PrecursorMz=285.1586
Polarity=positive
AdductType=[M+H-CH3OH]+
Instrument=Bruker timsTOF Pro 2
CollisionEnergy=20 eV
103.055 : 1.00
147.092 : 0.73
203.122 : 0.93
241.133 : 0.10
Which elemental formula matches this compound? C18H24N2O3. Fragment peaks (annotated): 241.133 C15H17N2O+, 147.092 C9H11N2+, 103.055 C8H7+. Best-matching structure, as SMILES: COCc1ccc(CNc2ccccc2N2CCC(O)CC2)o1.
